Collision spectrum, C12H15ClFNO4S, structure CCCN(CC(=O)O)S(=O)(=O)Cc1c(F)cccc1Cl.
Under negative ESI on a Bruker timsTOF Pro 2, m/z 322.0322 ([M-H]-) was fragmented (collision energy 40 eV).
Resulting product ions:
strong (>30%): 116.072 143.007
medium (5-30%): 185.954
